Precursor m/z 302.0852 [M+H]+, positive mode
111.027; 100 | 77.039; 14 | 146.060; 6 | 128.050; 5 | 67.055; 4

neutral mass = 301.0773
candidate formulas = C16H15NO3S (+2.2 ppm), C10H17F2NO5S (-5.4 ppm), C13H13F2NO5 (+5.8 ppm), C8H12ClN9O2 (-7.7 ppm), C9H16FNO9 (-9.9 ppm); 44 CHNOPSFCl formulas within 10 ppm
formula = C16H15NO3S
fragments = 146.060 C9H8NO+, 128.050 C9H6N+, 111.027 C6H7S+, 77.039 C6H5+
smiles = O=C1CC(C(=O)OCCc2cccs2)c2ccccc2N1
instrument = Bruker timsTOF Pro 2
collision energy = 40 eV
ccs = 161.5
